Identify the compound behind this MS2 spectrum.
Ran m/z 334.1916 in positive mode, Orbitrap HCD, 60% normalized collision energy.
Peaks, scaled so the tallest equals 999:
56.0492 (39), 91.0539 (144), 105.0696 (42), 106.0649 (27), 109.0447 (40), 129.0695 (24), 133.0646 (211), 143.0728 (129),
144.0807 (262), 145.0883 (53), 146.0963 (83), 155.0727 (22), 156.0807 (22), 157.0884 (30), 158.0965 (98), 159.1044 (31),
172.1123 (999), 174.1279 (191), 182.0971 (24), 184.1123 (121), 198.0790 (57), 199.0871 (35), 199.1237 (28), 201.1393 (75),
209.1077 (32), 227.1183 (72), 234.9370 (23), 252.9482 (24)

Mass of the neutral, [M+H]+ basis: 334.1916 - 1.0073 = 333.1843 Da
14 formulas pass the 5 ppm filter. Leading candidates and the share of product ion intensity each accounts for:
C21H23N3O +0.6 ppm, 97%
C11H21F2N9O +1.8 ppm, 95%
C18H24FN3O2 -2.8 ppm, 97%
C19H28NO2P -4.3 ppm, 87%
Coverage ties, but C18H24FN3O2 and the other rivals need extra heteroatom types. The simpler C21H23N3O is right (+0.6 ppm; RDBE 12).
Reading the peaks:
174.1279 C12H16N+, loss of C9H8N2O
172.1123 C12H14N+, loss of C9H10N2O
144.0807 C10H10N+, loss of C11H14N2O
143.0728 C10H9N+, loss of C11H15N2O
91.0539 C7H7+, loss of C14H17N3O; benzyl/tropylium
Everything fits N-benzyl-1-ethyl-1,3,4,6-tetrahydro-5H-azepino[5,4,3-cd]indole-5-carboxamide, C21H23N3O, SMILES CCn1cc2c3c(cccc31)CN(C(=O)NCc1ccccc1)CC2.
